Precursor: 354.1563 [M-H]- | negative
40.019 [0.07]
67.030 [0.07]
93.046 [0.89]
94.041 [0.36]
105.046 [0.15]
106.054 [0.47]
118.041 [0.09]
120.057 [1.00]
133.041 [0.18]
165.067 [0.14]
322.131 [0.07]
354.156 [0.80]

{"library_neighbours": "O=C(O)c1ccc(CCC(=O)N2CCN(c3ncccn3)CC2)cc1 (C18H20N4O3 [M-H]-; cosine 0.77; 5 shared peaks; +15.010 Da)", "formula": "C18H21N5O3", "precursor_ion": "C18H20N5O3-", "fragments": "133.041 C7H5N2O-; 120.057 C6H6N3-; 106.054 C6H6N2-; 94.041 C4H4N3-; 93.046 C5H5N2-", "smiles": "COC(=O)Nc1ccc(NC(=O)C2CCCN(c3cnccn3)C2)cc1", "instrument": "Orbitrap ID-X, MSn scans merged into one pseudo-MS2", "collision_energy": "merged NCE 20/40/45/60"}
